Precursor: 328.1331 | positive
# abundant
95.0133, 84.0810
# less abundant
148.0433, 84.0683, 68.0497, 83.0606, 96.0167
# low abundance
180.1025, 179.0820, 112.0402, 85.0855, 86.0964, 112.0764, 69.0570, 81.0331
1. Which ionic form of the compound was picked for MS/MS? [M+H]+
2. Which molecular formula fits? C14H21N3O4S
3. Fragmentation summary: 148.0433 C5H10NO2S+; 95.0133 C5H3O2+; 84.0810 C5H10N+
4. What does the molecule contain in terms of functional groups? amide, sulfonamide, piperidine, piperazine, furan
5. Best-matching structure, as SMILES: O=C(c1ccco1)N1CCN(S(=O)(=O)N2CCCCC2)CC1
6. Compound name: 1-(furan-2-carbonyl)-4-(piperidine-1-sulfonyl)piperazine
7. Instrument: Bruker timsTOF Pro 2
8. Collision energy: 40 eV
9. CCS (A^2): 171.5
